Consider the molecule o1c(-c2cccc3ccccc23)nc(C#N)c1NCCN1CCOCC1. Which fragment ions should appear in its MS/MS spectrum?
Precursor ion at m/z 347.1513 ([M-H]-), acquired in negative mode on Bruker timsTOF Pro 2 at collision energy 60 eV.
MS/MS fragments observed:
strong (>30%): 106.0041 206.0476
medium (5-30%): 232.0516 233.0611
weak (<5%): 218.0713 246.0705
Collision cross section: 194.1
